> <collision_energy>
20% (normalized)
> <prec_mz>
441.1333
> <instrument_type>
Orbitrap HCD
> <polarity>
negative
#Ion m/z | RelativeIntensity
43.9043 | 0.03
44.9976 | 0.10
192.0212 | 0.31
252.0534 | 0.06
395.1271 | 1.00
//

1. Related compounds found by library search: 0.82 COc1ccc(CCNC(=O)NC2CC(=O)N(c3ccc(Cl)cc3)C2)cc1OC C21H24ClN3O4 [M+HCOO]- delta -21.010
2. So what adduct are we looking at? [M+HCOO]-
3. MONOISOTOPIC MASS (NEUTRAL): 396.1353
4. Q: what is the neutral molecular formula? C21H21ClN4O2
5. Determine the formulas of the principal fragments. 395.1271 C21H20ClN4O2-, 252.0534 C11H11ClN3O2-
6. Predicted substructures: lactam, urea, benzene ring, indole, aryl chloride
7. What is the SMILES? Cc1cc2cc(CNC(=O)NC3CC(=O)N(c4ccc(Cl)cc4)C3)ccc2[nH]1
